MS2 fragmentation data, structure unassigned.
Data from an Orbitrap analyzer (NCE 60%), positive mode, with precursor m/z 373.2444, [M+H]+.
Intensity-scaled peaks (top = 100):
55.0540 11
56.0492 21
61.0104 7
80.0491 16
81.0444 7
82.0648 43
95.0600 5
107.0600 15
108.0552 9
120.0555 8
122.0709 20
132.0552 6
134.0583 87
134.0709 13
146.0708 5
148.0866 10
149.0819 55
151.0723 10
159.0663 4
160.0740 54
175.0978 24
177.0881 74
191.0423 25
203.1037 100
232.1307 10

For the [M+H]+ case the neutral comes to 373.2444 - 1.0073 = 372.2371 Da.
Mass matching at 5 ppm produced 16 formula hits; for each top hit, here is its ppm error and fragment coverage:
C13H28F4N8 -0.5 ppm, 45%
C18H33FN4OS +3.3 ppm, 51%
C18H28N8O -4.0 ppm, 99%
C20H31F3N2O -4.6 ppm, 51%
Only C18H28N8O explains m/z 122.0709, assigning it to C6H8N3+; C20H31F3N2O does not.
Highest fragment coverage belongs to C18H28N8O, which deviates by -4.0 ppm and has RDBE 9.
Proposed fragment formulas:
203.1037 C9H11N6+, loss of C9H18N2O
177.0881 C7H9N6+, loss of C11H20N2O
122.0709 C6H8N3+, loss of C12H21N5O
82.0648 C5H8N+, loss of C13H21N7O
56.0492 C3H6N+, loss of C15H23N7O
Solution: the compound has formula C18H28N8O and SMILES CC1CCC(NC(=O)CN2CCN(c3ncnc4c3nnn4C)CC2)CC1.
